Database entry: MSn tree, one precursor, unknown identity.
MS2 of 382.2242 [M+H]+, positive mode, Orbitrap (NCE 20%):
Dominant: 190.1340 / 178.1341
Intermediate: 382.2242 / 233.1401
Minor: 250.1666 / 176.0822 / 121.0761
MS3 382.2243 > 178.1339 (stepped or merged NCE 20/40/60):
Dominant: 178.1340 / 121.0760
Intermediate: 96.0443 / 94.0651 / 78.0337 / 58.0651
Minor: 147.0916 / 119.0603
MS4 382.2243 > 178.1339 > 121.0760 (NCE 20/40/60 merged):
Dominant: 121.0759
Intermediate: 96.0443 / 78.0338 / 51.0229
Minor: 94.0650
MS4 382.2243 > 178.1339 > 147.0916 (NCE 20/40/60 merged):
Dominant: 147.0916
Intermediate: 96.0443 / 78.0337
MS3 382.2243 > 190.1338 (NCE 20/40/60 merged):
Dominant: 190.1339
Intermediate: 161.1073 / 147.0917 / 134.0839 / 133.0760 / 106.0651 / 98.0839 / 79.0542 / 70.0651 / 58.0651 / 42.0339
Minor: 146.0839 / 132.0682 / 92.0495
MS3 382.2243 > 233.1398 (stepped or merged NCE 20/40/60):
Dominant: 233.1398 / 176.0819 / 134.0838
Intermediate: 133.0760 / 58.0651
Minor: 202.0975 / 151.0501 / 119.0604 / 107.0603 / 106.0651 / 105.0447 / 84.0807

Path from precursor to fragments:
C21H28N5O2+ -(C11H12N2O2)-> C10H16N3+ -(C3H7N)-> C7H9N2+
C21H28N5O2+ -(C11H12N2O2)-> C10H16N3+ -(CH5N)-> C9H11N2+
C21H28N5O2+ -(C10H12N2O2)-> C11H16N3+
C21H28N5O2+ -(C9H11NO)-> C12H17N4O+
Formula	C21H27N5O2
Smiles	CN1CCN(c2ccc(CNC(=O)NC3c4ccccc4CC3O)cn2)CC1
